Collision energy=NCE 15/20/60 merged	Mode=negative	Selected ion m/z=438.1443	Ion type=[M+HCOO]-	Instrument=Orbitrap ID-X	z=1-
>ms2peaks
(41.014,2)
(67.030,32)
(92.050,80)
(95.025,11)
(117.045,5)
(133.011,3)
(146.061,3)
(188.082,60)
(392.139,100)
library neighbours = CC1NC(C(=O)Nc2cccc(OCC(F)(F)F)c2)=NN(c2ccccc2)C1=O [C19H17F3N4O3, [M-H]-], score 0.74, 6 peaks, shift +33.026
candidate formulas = C12H30Cl2N5O3P (-0.6 ppm), C17H23N5O4S (-2.5 ppm), C22H23ClF3N (-2.6 ppm); 59 CHNOPSFCl formulas within 5 ppm
formula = C17H23N5O4S
fragments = 392.139 C17H22N5O4S-, 146.061 C9H8NO-, 117.045 C7H5N2-, 95.025 C4H3N2O-, 92.050 C6H6N-, 67.030 C3H3N2-
smiles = CC1N=C(C(=O)NCCN2CCS(=O)(=O)CC2)NN(c2ccccc2)C1=O
